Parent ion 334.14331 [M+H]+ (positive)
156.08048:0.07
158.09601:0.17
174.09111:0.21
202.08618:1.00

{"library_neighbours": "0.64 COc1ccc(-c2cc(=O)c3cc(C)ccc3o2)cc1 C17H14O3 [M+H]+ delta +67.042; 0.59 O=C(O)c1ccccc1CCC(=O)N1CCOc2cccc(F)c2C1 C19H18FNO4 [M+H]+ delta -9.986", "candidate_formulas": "C9H19F4N7S (+0.5 ppm), C21H19NO3 (-1.4 ppm), C16H28ClNS2 (+2.6 ppm), C10H21F2N3O7 (+3.8 ppm); 27 CHNOPSFCl formulas within 5 ppm", "formula": "C21H19NO3", "smiles": "Cc1ccc2nc(C)cc(C(=O)OC(C)C(=O)c3ccccc3)c2c1", "instrument": "Orbitrap ID-X", "collision_energy": "60% (normalized)"}
